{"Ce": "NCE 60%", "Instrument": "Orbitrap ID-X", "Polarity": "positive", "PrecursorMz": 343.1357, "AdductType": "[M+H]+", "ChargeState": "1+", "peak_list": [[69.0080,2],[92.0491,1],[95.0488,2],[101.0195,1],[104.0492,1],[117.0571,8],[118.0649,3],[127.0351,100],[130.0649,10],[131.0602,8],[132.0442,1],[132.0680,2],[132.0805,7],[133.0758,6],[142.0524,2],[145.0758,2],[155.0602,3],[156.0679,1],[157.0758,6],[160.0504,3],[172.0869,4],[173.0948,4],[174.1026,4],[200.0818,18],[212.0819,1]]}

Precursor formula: C18H17F2N4O+
Formula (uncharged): C18H16F2N4O
Determine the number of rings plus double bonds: 12
Functional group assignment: urea, benzene ring, pyrazole, aryl fluoride
2D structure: Cc1cc(NC(=O)NCc2ccc(F)c(F)c2)nn1-c1ccccc1
